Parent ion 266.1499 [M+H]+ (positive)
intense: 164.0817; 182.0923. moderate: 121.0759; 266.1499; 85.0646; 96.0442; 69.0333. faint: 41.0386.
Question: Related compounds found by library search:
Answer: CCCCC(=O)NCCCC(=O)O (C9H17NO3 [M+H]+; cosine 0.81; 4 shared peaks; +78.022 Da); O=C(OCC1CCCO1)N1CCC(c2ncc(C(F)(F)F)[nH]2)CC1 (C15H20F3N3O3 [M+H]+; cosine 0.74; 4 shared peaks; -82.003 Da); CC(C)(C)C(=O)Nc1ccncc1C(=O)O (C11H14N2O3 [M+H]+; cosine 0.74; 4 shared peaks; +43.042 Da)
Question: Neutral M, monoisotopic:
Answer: 265.1426
Question: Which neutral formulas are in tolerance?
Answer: C13H19N3O3 (-0.1 ppm), C11H21F2N3S (+0.7 ppm), C8H20ClN7O (+3.2 ppm), C7H20N7O2P (+3.8 ppm), C10H20FN3O4 (-4.4 ppm)
Question: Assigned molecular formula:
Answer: C13H19N3O3
Question: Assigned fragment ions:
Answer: 182.0923 C8H12N3O2+, 164.0817 C8H10N3O+, 121.0759 C7H9N2+
Question: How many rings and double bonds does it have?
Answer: 6
Question: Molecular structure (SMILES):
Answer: O=C(NOC1CCCCO1)C1CCCn2nccc21
Question: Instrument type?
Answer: Orbitrap ID-X
Question: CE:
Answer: 20% (normalized)
